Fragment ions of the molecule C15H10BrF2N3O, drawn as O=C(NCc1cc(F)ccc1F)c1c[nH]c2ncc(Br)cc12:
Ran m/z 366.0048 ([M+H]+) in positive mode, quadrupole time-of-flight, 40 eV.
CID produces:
# +++ > 30 %
118.053; 127.036; 145.040; 196.972; 224.966; 366.005
# ++ 5–30 %
142.047; 195.964; 222.951
# + ≤ 5 %
117.045; 194.956; 221.967; 251.975
CCS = 181.9
